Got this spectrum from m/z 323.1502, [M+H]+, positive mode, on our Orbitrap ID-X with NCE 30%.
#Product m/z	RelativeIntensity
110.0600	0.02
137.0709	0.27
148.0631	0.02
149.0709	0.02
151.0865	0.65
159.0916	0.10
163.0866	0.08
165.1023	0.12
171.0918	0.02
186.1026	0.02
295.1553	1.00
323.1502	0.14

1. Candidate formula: C18H18N4O2
2. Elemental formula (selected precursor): C18H19N4O2+
3. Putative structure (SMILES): COc1cc(N2CCN(Cc3cccc(C#N)c3)CC2=O)ccn1
